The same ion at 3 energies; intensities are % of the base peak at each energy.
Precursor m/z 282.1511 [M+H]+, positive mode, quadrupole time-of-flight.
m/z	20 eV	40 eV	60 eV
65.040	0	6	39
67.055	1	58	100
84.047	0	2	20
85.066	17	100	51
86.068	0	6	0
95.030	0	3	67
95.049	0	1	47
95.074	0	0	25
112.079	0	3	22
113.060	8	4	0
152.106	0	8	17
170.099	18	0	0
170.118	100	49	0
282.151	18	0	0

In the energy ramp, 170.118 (C9H16NO2+) starts as the base peak and 67.055 (C5H7+) ends as it.
fragments	170.118 C9H16NO2+; 170.099 C9H13FNO+; 152.106 C9H14NO+; 95.074 C6H9N+; 95.049 C6H7O+; 95.030 C6H4F+; 85.066 C5H9O+; 67.055 C5H7+
formula	C15H20FNO3
smiles	CC(CNC(=O)C1CCOCC1)Oc1ccc(F)cc1
name	N-[2-(4-fluorophenoxy)propyl]oxane-4-carboxamide
